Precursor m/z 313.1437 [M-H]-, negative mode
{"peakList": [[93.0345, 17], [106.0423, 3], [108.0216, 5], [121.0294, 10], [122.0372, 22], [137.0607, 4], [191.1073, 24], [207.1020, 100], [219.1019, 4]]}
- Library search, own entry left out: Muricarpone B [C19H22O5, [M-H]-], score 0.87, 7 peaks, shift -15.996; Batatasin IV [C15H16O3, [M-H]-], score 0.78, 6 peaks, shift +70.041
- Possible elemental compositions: C14H23ClN4O2 (+0.1 ppm), C12H19FN6O3 (+2.3 ppm), C19H22O4 (-2.7 ppm), C13H27ClO6 (+4.3 ppm); 17 CHNOPSFCl formulas within 5 ppm
- Formula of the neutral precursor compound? C19H22O4
- State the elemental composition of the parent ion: C19H21O4-
- Anyone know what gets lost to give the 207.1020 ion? C7H6O
- Chemical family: Linear diarylheptanoids
- Which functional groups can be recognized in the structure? ketone, phenol, benzene ring
- Predicted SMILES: O=C(CCCCc1ccc(O)cc1)CCc1ccc(O)c(O)c1
- Instrument: Orbitrap ID-X
- Energy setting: NCE 45%
